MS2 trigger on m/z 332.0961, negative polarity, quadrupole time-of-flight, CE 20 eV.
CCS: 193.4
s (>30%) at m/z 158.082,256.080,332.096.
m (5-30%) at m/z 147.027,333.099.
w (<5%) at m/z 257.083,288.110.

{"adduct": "[M-H]-", "candidate_formulas": "C17H19NO4S (-0.3 ppm), C10H16F5N5S (-3.8 ppm), C8H18F2N5O5P (+6.0 ppm), C15H16FN5OS (-7.8 ppm); 67 CHNOPSFCl formulas within 10 ppm", "formula": "C17H19NO4S", "precursor_ion": "C17H18NO4S-", "smiles": "COCC1(C(=O)O)CCN(C(=O)Cc2csc3ccccc23)C1"}
